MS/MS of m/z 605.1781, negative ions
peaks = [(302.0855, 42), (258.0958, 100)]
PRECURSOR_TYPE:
[2M-H]-
From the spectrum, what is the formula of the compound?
C16H17NO3S
Main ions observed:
302.0855 C16H16NO3S-, 258.0958 C15H16NOS-
Structure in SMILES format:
Cc1cscc1C(=O)Nc1ccc(C(C)(C)C(=O)O)cc1
Identify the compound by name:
2-methyl-2-[4-(4-methylthiophene-3-amido)phenyl]propanoic acid
MS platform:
Bruker timsTOF Pro 2
Collision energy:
stepped 20/40/60 eV
Collision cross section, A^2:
243.0
